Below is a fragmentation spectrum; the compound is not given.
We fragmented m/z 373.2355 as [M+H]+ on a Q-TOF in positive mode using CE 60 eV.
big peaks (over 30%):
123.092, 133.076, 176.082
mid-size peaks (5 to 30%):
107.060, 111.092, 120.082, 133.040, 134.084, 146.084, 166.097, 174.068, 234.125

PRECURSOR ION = C19H29N6O2+
FRAGMENTS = 176.082 C9H10N3O+; 174.068 C9H8N3O+; 146.084 C9H10N2+; 134.084 C8H10N2+; 133.076 C8H9N2+; 133.040 C7H5N2O+; 123.092 C7H11N2+; 107.060 C6H7N2+
FORMULA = C19H28N6O2
RDBE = 9
GROUPS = urea; pyridine; morpholine; pyrazole
SMILES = Cc1nn(C)c(C)c1CNC(=O)NCc1ccc(N2CCOC(C)C2)nc1
